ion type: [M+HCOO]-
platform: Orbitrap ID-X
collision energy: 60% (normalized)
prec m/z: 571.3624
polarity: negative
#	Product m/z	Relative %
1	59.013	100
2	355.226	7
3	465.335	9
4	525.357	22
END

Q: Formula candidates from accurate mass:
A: C28H51ClN4O3 (-1.5 ppm), C23H48F2N6O5 (-2.3 ppm), C33H50O5 (-3.1 ppm), C24H47ClN10O (+3.6 ppm); 52 CHNOPSFCl formulas within 5 ppm
Q: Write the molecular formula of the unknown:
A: C33H50O5
Q: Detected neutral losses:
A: CH2O2 (formic acid from the adduct) to 525.357
Q: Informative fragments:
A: 59.013 = acetate or sugar cross-ring ion
Q: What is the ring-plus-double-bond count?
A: 9
Q: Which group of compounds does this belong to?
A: Prenol lipids / Triterpenoids
Q: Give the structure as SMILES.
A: C=C(CCC(C(=O)O)C1C(O)CC2(C)C3=CCC4C(C)(CCC(OC(C)=O)C4(C)C)C3=CCC12C)C(C)C
Q: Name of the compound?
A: dehydropachymic acid
